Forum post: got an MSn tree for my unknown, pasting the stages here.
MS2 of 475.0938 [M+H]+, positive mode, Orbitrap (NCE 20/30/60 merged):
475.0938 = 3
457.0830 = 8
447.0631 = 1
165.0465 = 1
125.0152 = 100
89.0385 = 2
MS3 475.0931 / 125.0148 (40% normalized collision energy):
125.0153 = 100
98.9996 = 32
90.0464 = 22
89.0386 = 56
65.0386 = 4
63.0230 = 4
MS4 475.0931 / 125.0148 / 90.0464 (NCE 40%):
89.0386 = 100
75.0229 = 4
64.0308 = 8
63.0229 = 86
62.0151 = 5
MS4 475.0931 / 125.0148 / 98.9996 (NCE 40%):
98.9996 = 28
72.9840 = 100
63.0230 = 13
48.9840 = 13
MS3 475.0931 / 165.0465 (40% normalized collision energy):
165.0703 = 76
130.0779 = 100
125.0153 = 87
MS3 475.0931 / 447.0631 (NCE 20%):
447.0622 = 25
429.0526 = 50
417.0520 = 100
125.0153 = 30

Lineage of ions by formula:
C22H21Cl2N4O4+, minus C15H15ClN4O4 gives C7H6Cl+, minus Cl gives C7H6+
C22H21Cl2N4O4+, minus C15H15ClN4O4 gives C7H6Cl+, minus C2H2 gives C5H4Cl+
C22H21Cl2N4O4+, minus C2H4 gives C20H17Cl2N4O4+
Deduce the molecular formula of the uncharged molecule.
C22H20Cl2N4O4
What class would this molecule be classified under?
Imidazopyrimidines / Purines and purine derivatives
Structure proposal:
Cn1c(=O)n(CCCO)c(=O)c2c1nc(Oc1cccc(Cl)c1)n2Cc1ccc(Cl)cc1
